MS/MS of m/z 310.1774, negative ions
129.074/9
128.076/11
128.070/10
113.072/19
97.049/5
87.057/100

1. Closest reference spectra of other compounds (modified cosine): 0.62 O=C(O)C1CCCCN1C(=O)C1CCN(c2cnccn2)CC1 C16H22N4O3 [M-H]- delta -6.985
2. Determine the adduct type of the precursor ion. [M-H]-
3. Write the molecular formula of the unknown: C15H25N3O4
4. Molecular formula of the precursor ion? C15H24N3O4-
5. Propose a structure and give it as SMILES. CC(=O)NC(C)C(=O)NC1CC(N(CC(=O)O)CC2CC2)C1
6. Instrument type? Bruker timsTOF Pro 2
7. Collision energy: 60 eV
8. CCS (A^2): 173.5
